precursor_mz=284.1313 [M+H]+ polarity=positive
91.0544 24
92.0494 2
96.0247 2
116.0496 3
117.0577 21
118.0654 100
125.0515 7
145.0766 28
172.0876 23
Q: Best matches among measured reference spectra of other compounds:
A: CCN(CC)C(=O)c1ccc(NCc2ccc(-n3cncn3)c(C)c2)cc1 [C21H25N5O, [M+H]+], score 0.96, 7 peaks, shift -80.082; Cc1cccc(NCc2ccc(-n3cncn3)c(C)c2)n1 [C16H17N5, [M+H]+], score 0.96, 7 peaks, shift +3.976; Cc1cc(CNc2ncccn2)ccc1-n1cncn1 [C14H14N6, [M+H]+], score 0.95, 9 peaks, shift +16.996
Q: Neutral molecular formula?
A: C15H14FN5
Q: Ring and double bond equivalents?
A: 11
Q: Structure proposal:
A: Cc1cc(CNc2ccc(F)cn2)ccc1-n1cncn1
Q: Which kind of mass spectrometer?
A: Bruker timsTOF Pro 2
Q: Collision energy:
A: 40 eV
Q: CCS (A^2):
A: 167.6
